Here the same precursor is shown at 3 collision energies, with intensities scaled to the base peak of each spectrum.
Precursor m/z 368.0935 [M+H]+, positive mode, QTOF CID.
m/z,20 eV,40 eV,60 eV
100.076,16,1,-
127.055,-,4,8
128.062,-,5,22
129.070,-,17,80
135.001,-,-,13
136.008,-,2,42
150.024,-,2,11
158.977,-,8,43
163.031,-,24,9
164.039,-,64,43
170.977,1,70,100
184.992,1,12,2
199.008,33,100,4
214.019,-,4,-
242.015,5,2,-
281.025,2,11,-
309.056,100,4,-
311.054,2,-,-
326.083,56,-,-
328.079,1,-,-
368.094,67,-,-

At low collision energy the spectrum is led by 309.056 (C15H15Cl2N2O+); at high energy, 170.977 (C8H5Cl2+) takes over.
MS2 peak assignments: 326.083 C15H18Cl2N3O+, 309.056 C15H15Cl2N2O+, 281.025 C13H11Cl2N2O+, 199.008 C10H9Cl2+, 184.992 C9H7Cl2+, 170.977 C8H5Cl2+, 164.039 C10H9Cl+, 163.031 C10H8Cl+
Formula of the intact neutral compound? C17H19Cl2N3O2
Name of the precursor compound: N-(2-{5-[1-(3,4-dichlorophenyl)cyclobutyl]-1,2,4-oxadiazol-3-yl}propan-2-yl)acetamide
Which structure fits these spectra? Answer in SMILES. CC(=O)NC(C)(C)c1noc(C2(c3ccc(Cl)c(Cl)c3)CCC2)n1
